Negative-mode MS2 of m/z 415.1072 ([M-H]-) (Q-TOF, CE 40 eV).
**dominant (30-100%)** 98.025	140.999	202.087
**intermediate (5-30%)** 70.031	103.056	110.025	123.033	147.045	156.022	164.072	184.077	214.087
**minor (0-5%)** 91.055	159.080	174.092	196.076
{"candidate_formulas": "C21H21ClN2O5 (+1.4 ppm), C17H25ClF3O4P (+3.3 ppm), C18H21FO10 (+6.3 ppm); 227 CHNOPSFCl formulas within 10 ppm", "formula": "C21H21ClN2O5", "smiles": "COc1ccc(Cl)cc1N1CC(C(=O)NC(Cc2ccccc2)C(=O)O)CC1=O"}
